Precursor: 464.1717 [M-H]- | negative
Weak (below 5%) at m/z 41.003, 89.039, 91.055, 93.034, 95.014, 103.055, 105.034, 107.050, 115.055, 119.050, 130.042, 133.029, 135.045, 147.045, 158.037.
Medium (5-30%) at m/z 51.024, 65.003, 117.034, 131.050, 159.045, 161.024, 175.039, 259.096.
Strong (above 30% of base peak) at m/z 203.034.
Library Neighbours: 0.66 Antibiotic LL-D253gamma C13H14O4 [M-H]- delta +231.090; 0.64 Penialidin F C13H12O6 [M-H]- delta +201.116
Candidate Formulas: C17H29FN5O7P (+0.2 ppm), C26H27NO7 (+0.5 ppm), C18H35Cl2F2N3O2S (-1.1 ppm), C20H29F2NO9 (-4.4 ppm), C15H29ClN9O4P (+4.5 ppm); 109 CHNOPSFCl formulas within 5 ppm
Formula: C26H27NO7
Precursor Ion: C26H26NO7-
Fragments: 259.096 C15H15O4-, 203.034 C11H7O4-, 51.024 C4H3-
Class: Carboxylic acids and derivatives
Smiles: Cc1cc(=O)oc2c3c(cc(OCC(=O)NC(Cc4ccccc4)C(=O)O)c12)OC(C)(C)CC3
Instrument: Orbitrap ID-X, MSn scans merged into one pseudo-MS2
Collision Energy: NCE 20/30/40/60 merged
